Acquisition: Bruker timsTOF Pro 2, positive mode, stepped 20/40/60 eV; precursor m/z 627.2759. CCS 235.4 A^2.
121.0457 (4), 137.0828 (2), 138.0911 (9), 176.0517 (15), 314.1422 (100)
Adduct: [2M+H]+
Neutral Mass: 313.1339
Formula: C16H16FN5O
Precursor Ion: C32H33F2N10O2+
Rdbe: 11
Smiles: Cc1nnc2n1CCN(Cc1ncc(-c3ccc(F)cc3)o1)C2
Name: 5-(4-fluorophenyl)-2-({3-methyl-5H,6H,7H,8H-[1,2,4]triazolo[4,3-a]pyrazin-7-yl}methyl)-1,3-oxazole
